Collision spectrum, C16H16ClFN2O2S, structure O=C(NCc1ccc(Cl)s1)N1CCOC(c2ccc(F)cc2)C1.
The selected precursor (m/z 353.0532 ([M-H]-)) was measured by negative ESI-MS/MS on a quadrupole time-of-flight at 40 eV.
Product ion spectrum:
BEGIN PEAKS
80.9803; 5.0
92.9806; 2.8
95.0311; 11.1
105.0346; 10.6
110.0080; 14.5
116.9573; 7.4
119.0505; 28.4
123.0254; 8.8
133.0671; 2.1
135.9864; 3.1
137.0415; 18.6
144.0459; 3.3
148.0564; 5.8
150.0732; 100.0
158.0607; 2.1
160.0779; 23.5
180.0835; 3.4
END PEAKS
Ion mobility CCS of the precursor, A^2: 182.4
